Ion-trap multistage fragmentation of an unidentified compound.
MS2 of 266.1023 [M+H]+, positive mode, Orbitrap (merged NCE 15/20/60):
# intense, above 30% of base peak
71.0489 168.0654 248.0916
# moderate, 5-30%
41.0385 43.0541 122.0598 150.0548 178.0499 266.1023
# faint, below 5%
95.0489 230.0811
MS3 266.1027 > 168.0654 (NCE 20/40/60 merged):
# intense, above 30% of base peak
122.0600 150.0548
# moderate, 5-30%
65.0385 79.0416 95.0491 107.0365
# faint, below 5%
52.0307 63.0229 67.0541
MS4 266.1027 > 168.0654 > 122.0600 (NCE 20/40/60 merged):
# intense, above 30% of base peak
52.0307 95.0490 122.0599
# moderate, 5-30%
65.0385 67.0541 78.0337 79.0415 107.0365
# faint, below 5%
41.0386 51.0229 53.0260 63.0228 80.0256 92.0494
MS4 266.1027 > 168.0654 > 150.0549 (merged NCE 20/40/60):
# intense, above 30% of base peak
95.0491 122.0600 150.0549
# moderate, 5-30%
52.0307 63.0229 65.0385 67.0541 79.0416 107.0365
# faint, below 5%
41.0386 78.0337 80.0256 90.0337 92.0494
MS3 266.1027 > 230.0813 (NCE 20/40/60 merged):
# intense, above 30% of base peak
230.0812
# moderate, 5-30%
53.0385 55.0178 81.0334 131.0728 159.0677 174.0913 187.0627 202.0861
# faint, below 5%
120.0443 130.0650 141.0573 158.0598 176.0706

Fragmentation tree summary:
C13H16NO5+ -(C5H6O2)-> C8H10NO3+ -(CH2O2)-> C7H8NO+
C13H16NO5+ -(C5H6O2)-> C8H10NO3+ -(H2O)-> C8H8NO2+
C13H16NO5+ -(H4O2)-> C13H12NO3+
Question: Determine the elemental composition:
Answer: C13H15NO5
Question: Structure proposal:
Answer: COc1ccc(NC(=O)C2CCCO2)c(C(=O)O)c1
Question: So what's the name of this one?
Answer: 5-methoxy-2-[(2S)-oxolane-2-amido]benzoic acid
